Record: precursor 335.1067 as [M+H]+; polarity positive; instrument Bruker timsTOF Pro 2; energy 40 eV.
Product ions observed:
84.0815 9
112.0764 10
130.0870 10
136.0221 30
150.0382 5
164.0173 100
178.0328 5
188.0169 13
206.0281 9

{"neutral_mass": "334.0987", "precursor_ion": "C16H19N2O4S+", "fragments": "188.0169 C10H6NOS+, 164.0173 C8H6NOS+, 136.0221 C7H6NS+", "formula": "C16H18N2O4S", "rdbe": "9", "groups": "carboxylic acid, amide, lactam, thioether, benzene ring, pyrrolidine", "smiles": "CC1(C(=O)O)CCN(C(=O)CC2Sc3ccccc3NC2=O)C1"}
